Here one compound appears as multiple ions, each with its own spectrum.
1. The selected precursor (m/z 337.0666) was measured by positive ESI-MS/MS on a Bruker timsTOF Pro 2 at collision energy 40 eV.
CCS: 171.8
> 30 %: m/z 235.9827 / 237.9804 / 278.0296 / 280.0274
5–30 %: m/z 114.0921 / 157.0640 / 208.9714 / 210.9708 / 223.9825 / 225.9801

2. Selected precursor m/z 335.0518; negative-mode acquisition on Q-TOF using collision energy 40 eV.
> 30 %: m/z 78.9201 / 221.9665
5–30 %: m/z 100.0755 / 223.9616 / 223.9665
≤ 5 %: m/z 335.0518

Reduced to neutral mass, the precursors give 336.0593 from 337.0666 as [M+H]+, 336.0591 from 335.0518 as [M-H]-.
- Formula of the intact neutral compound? C14H17BrN4O
- Fragment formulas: from the [M-H]- precursor, 221.9665 C8H5BrN3-, 100.0755 C5H10NO-, 78.9201 Br-
- Assigned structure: CC(C)(CNc1ccnc2cc(Br)cnc12)C(=O)NC
